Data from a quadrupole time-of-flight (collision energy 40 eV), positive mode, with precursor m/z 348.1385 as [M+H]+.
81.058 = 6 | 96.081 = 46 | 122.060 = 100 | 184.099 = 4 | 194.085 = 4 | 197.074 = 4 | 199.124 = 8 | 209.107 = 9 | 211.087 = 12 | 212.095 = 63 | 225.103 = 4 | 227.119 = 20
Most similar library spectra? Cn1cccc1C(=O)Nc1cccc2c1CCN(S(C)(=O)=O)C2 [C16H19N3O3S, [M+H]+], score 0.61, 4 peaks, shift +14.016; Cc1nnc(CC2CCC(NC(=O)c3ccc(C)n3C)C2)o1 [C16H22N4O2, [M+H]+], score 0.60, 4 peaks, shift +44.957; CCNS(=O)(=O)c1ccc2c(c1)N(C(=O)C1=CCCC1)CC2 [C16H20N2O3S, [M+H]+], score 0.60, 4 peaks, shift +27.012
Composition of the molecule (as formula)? C17H21N3O3S
Compute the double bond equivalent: 9
Functional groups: amide; sulfonamide; benzene ring
2D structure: Cc1ccc(NC(=O)c2ccc(C)n2C)cc1S(=O)(=O)NC1CC1
Best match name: N-[3-(cyclopropylsulfamoyl)-4-methylphenyl]-1,5-dimethyl-1H-pyrrole-2-carboxamide
